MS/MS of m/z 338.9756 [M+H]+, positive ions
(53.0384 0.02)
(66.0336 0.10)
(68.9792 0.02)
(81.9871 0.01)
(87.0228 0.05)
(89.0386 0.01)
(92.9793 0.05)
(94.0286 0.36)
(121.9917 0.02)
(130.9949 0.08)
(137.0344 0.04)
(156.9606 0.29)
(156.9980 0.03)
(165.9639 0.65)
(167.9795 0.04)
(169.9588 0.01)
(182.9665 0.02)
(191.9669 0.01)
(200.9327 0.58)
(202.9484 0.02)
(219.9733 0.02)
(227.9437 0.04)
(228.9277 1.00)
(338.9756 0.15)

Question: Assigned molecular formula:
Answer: C14H8Cl2N2O2S
Question: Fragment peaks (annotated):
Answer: 228.9277 C9H3Cl2OS+, 200.9327 C8H3Cl2S+, 165.9639 C8H3ClS+, 94.0286 C5H4NO+, 66.0336 C4H4N+
Question: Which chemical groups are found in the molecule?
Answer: amide; benzene ring; furan; thiophene; aryl chloride
Question: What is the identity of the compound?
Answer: 3,4-dichloro-N'-(3-furylmethylene)-1-benzothiophene-2-carbohydrazide
Question: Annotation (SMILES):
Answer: O=C(NN=Cc1ccoc1)c1sc2cccc(Cl)c2c1Cl
Question: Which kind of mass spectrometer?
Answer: Orbitrap ID-X, MSn scans merged into one pseudo-MS2
Question: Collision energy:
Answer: merged NCE 20/30/40/60
